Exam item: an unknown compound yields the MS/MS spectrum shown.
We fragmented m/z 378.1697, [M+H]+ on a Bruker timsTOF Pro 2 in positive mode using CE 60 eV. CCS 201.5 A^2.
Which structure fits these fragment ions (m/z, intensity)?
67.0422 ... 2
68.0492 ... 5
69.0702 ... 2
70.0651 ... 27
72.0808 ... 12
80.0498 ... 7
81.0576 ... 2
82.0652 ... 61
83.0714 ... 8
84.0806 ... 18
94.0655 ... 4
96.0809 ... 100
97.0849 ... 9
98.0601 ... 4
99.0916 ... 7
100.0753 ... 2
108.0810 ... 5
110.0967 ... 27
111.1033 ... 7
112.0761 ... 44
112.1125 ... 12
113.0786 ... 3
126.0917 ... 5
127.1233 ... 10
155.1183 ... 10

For [M+H]+ the neutral molecule weighs 378.1697 - 1.0073 = 377.1624.
Mass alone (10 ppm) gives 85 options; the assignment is C18H24ClN5O2, error +1.5 ppm, RDBE 9.
Diagnostic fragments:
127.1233 C7H15N2+, loss of C11H10ClN3O2
112.1125 C7H14N+, loss of C11H11ClN4O2
112.0761 C6H10NO+, loss of C12H15ClN4O
110.0967 C7H12N+, loss of C11H13ClN4O2
96.0809 C6H10N+, loss of C12H15ClN4O2
84.0806 C5H10N+, loss of C13H15ClN4O2; tetrahydropyridinium (piperidine type)
82.0652 C5H8N+, loss of C13H17ClN4O2
72.0808 C4H10N+, loss of C14H15ClN4O2
70.0651 C4H8N+, loss of C14H17ClN4O2
Structural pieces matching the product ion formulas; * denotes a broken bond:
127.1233 *NC1CCN(CC)CC1
112.1125 *C1CCN(CC)CC1
110.0967 *C1CCN(CC)CC1
96.0809 *CN1CCC(*)CC1
Thus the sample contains 2-[4-(4-chloro-3-methoxyphenyl)-1H-1,2,3-triazol-1-yl]-N-(1-ethylpiperidin-4-yl)acetamide (C18H24ClN5O2), drawn as CCN1CCC(NC(=O)Cn2cc(-c3ccc(Cl)c(OC)c3)nn2)CC1.
